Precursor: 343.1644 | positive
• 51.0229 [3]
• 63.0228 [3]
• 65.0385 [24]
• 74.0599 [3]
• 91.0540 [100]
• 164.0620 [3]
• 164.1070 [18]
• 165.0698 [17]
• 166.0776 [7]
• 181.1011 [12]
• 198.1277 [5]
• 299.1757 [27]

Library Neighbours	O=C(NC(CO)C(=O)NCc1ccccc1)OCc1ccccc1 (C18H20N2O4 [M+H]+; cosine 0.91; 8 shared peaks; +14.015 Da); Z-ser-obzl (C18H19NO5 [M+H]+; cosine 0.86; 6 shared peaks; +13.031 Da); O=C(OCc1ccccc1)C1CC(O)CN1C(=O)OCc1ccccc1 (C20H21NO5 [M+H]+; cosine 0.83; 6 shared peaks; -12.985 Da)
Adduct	[M+H]+
Candidate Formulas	C14H22F4N2O3 (+1.4 ppm), C13H31N2O2PS2 (+1.9 ppm), C19H22N2O4 (-2.4 ppm), C12H27FN4O2S2 (+3.4 ppm); 26 CHNOPSFCl formulas within 5 ppm
Formula	C19H22N2O4
Fragments	299.1757 C18H23N2O2+; 164.1070 C10H14NO+; 91.0540 C7H7+
Diagnostic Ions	91.0540 = benzyl/tropylium
Smiles	c1(COC(=O)NC(COC)C(=O)NCc2ccccc2)ccccc1
Instrument	Orbitrap ID-X, MSn scans merged into one pseudo-MS2
Collision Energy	stepped or merged NCE 15/20/40/60
